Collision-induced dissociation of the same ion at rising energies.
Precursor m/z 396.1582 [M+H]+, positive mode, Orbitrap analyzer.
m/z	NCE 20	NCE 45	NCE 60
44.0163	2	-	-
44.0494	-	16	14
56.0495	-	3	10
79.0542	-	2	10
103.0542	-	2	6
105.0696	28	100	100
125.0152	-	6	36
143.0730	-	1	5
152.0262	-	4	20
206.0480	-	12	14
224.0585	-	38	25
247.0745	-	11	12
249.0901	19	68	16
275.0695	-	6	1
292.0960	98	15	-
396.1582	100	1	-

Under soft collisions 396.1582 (C21H23ClN5O+) leads; under hard collisions 105.0696 (C8H9+) leads.
FRAGMENTS: 292.0960 C13H15ClN5O+, 249.0901 C12H14ClN4+, 247.0745 C12H12ClN4+, 206.0480 C10H9ClN3+, 125.0152 C7H6Cl+, 105.0696 C8H9+, 44.0494 C2H6N+
FORMULA: C21H22ClN5O
SMILES: CC(NC(=O)N1CCn2c(Cc3ccccc3Cl)nnc2C1)c1ccccc1
